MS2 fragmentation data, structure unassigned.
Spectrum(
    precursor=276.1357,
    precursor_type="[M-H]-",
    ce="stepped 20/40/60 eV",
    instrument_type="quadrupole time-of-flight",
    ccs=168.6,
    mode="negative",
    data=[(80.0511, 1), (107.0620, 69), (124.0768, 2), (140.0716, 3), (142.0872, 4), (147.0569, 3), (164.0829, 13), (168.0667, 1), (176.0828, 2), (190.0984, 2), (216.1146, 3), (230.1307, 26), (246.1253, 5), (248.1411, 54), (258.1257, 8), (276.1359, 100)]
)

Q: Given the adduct [M-H]-, what is the neutral mass? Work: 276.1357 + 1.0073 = 277.1430 Da.
Entry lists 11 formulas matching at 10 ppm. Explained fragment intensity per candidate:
C14H19N3O3 +1.2 ppm, 95%
C12H21F2N3S +2.0 ppm, 37%
C9H20ClN7O +4.3 ppm, 43%
C8H20N7O2P +4.9 ppm, 46%
Best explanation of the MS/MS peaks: C14H19N3O3 (+1.2 ppm, RDBE 7).
Sub-formulas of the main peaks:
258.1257 C14H16N3O2-, loss of water (H2O)
248.1411 C13H18N3O2-, loss of carbon monoxide (CO)
230.1307 C13H16N3O-, loss of CH2O2
164.0829 C8H10N3O-, loss of C6H8O2
107.0620 C6H7N2-, loss of C8H11NO3
Portions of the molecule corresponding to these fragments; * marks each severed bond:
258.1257 *C1CCCCN(CC(=O)Nc2ccc(C)nc2)C1=O
164.0829 *N(*)CC(=O)Nc1ccc(C)nc1
107.0620 *Nc1ccc(C)nc1
Structure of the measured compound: 2-(3-hydroxy-2-oxoazepan-1-yl)-N-(6-methylpyridin-3-yl)acetamide, C14H19N3O3, Cc1ccc(NC(=O)CN2CCCCC(O)C2=O)cn1.
